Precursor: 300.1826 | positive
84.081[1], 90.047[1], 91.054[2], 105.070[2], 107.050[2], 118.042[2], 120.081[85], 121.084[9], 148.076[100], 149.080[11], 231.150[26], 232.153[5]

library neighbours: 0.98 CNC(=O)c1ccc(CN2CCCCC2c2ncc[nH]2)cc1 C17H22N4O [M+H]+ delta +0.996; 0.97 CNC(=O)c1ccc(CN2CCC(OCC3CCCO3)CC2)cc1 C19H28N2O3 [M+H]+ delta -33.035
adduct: [M+H]+
formula: C16H21N5O
fragments: 231.150 C14H19N2O+, 148.076 C9H10NO+, 120.081 C8H10N+
rdbe: 9
smiles: CNC(=O)c1ccc(CN2CCCCC2c2nc[nH]n2)cc1
instrument: Bruker timsTOF Pro 2
collision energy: 40 eV
ccs: 176.4
